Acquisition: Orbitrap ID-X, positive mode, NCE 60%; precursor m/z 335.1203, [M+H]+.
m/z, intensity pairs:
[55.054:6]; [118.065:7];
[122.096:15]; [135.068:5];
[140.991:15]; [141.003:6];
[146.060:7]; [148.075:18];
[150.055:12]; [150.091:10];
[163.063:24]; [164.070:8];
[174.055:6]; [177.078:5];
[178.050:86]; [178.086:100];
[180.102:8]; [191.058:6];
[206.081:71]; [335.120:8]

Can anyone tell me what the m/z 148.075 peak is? C9H10NO+. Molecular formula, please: C17H16F2N2O3. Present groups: amide, methoxy, benzene ring, pyridine, aryl fluoride. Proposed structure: COc1cc(=O)n2c(c1C(=O)Nc1cc(F)cc(F)c1)CCCC2.
